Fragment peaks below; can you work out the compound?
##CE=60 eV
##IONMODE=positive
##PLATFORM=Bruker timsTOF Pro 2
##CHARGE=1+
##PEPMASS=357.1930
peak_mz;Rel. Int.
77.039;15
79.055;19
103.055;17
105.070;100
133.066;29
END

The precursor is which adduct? [M+H]+. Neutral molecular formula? C19H24N4O3. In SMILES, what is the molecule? n1c(C)noc1CN1CCCCC(NC(=O)c2cc(C)ccc2C)C1=O.
